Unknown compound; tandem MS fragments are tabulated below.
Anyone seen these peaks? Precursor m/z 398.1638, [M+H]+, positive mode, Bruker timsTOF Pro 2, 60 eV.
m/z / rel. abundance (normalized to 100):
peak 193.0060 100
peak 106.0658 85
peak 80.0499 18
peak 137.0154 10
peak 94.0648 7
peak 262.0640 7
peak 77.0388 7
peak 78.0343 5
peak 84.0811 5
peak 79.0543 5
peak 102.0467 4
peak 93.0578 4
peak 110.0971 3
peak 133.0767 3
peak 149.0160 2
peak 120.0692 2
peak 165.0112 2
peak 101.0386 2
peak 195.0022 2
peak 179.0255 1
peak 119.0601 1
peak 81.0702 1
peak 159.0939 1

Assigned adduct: [M+H]+. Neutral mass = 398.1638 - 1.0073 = 397.1565 Da.
Of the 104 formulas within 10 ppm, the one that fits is C22H24ClN3O2 (+2.1 ppm, RDBE 12).
Proposed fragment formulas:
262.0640 C14H13ClNO2+, loss of C8H12N2
193.0060 C10H6ClO2+, loss of C12H19N3
137.0154 C8H6Cl+, loss of C14H19N3O2
106.0658 C7H8N+, loss of C15H17ClN2O2
94.0648 C6H8N+, loss of C16H17ClN2O2
84.0811 C5H10N+, loss of C17H15ClN2O2; tetrahydropyridinium (piperidine type)
80.0499 C5H6N+, loss of C17H19ClN2O2
78.0343 C5H4N+, loss of C17H21ClN2O2
77.0388 C6H5+, loss of C16H20ClN3O2; phenyl
Fragmentation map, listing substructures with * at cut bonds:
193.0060 *C(=O)c1oc2ccc(Cl)cc2c1C
106.0658 *C(C)c1ccncc1
94.0648 *C(*)c1ccncc1
84.0811 *C1CCN(*)CC1
Confirmed: Cc1c(C(=O)NC2CCN(C(C)c3ccncc3)CC2)oc2ccc(Cl)cc12 (C22H24ClN3O2).
